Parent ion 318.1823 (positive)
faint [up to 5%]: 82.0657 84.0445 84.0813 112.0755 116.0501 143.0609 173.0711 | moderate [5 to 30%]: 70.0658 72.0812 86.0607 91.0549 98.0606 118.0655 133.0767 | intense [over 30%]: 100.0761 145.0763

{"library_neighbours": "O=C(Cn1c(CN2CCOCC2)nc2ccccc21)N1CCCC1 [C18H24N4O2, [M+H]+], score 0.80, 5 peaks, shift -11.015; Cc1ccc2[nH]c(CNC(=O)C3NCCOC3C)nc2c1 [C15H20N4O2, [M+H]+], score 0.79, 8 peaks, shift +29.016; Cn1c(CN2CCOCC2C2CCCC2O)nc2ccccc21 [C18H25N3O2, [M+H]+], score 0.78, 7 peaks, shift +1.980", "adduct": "[M+H]+", "neutral_mass": "317.1739", "formula": "C17H23N3O3", "fragments": "145.0763 C9H9N2+, 100.0761 C5H10NO+, 98.0606 C5H8NO+, 86.0607 C4H8NO+, 70.0658 C4H8N+", "smiles": "COCCC1COCCN1C(=O)Cn1cnc2ccc(C)cc21", "instrument": "Bruker timsTOF Pro 2", "collision_energy": "60 eV", "ccs": "176.3"}
